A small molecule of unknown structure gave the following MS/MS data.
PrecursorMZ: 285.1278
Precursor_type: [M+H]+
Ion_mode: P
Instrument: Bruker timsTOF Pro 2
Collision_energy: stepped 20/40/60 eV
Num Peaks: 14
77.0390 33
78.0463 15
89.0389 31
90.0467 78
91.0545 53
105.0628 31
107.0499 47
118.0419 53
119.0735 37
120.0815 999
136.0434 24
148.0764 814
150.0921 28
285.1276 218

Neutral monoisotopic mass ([M+H]+): 285.1278 - 1.0073 = 284.1205 Da
Mass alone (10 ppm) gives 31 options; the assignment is C13H20N2O3S, error +3.7 ppm, RDBE 5.
Interpretation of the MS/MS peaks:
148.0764 C9H10NO+, loss of C4H11NO2S
120.0815 C8H10N+, loss of C5H11NO3S
119.0735 C8H9N+, loss of C5H12NO3S
118.0419 C8H6O+, loss of C5H15N2O2S
107.0499 C7H7O+, loss of C6H14N2O2S
91.0545 C7H7+, loss of C6H14N2O3S; benzyl/tropylium
90.0467 C7H6+, loss of C6H15N2O3S
89.0389 C7H5+, loss of C6H16N2O3S
77.0390 C6H5+, loss of C7H16N2O3S; phenyl
Fragment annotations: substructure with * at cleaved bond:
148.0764 *Cc1ccc(C(=O)NC)cc1
120.0815 *c1ccc(CN(*)C)cc1
119.0735 *c1ccc(CN(*)C)cc1
118.0419 *Cc1ccc(C(*)=O)cc1
The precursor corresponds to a C13H20N2O3S species with structure CNC(=O)c1ccc(CN(C)CCS(C)(=O)=O)cc1.
